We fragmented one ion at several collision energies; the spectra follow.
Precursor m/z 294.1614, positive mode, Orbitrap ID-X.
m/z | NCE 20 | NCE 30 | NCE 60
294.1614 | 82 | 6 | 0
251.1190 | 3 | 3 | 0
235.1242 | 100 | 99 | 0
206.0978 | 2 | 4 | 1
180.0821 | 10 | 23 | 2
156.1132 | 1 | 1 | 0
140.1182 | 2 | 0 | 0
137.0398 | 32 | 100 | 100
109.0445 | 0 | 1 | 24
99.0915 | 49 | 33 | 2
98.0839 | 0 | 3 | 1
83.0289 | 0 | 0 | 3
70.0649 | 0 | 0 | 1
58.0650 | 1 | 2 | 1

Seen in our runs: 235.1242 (C13H16FN2O+) tops the low-energy scan, 137.0398 (C8H6FO+) tops the high-energy scan.
Adduct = [M+H]+
Fragments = 235.1242 C13H16FN2O+, 180.0821 C10H11FNO+, 137.0398 C8H6FO+, 109.0445 C7H6F+, 99.0915 C5H11N2+
Formula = C15H20FN3O2
Smiles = C1CN(C(=O)c2cc(C)ccc2F)CCN1CC(=O)NC
